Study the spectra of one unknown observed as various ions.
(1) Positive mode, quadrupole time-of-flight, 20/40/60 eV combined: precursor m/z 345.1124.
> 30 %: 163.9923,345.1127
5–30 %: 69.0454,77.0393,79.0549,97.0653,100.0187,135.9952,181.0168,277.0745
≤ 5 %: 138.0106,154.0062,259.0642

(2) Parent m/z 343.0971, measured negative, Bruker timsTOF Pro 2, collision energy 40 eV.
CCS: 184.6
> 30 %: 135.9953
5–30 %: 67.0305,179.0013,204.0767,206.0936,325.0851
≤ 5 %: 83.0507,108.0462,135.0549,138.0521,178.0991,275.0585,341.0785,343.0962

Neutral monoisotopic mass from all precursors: 344.1051 from 345.1124 as [M+H]+; 344.1044 from 343.0971 as [M-H]-.
What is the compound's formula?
C17H17ClN4O2
Interpreted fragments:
from the [M-H]- precursor, 325.0851 C17H14ClN4O-, 206.0936 C10H12N3O2-, 179.0013 C8H4ClN2O-, 135.9953 C7H3ClN-, 67.0305 C3H3N2-
Which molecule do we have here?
rac-3-chloro-4-cyano-N-[(1R,2R)-2-hydroxy-4-[(1H-imidazol-1-yl)methyl]cyclopentyl]benzamide
2D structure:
N#Cc1ccc(C(=O)NC2CC(Cn3ccnc3)CC2O)cc1Cl
